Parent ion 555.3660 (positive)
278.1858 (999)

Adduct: [2M+H]+
Neutral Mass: 277.1790
Formula: C15H23N3O2
Fragments: 278.1858 C15H24N3O2+
Instrument: Bruker timsTOF Pro 2
Collision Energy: 20 eV
Ccs: 225.9
